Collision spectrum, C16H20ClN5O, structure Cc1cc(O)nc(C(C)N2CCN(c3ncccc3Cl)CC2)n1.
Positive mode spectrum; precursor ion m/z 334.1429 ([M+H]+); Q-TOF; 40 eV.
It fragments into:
70.066 44 C4H8N+
96.080 34 C6H10N+
129.022 45 C5H6ClN2+
153.022 60 C7H6ClN2+
155.037 999 C7H8ClN2+
181.053 667 C9H10ClN2+
195.057 173
224.095 384 C11H15ClN3+
CCS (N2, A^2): 178.1
